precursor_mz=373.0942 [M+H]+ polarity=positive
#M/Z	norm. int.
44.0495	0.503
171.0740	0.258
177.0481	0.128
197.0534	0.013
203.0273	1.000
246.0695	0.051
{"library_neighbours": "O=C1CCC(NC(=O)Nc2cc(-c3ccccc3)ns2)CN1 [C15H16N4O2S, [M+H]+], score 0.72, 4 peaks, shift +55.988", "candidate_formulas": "C15H15F3N4O2S (+0.4 ppm), C23H11F3N2 (-1.4 ppm), C10H18F6N4S2 (-2.1 ppm), C12H22ClN2O7P (+4.3 ppm); 75 CHNOPSFCl formulas within 5 ppm", "formula": "C15H15F3N4O2S", "fragments": "246.0695 C12H12N3OS+, 203.0273 C10H7N2OS+, 177.0481 C9H9N2S+, 171.0740 C5H10F3N2O+, 44.0495 C2H6N+", "smiles": "CC(NC(=O)Nc1csnc1-c1ccccc1)C(=O)NCC(F)(F)F", "instrument": "Orbitrap ID-X", "collision_energy": "NCE 30"}
